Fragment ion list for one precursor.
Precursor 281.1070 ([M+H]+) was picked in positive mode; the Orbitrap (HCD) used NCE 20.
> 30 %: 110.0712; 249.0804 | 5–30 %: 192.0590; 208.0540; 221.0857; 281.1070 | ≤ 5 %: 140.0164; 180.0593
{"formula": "C12H16N4O2S", "smiles": "COCc1nc(C)c(C(=O)N(C)c2cnn(C)c2)s1"}
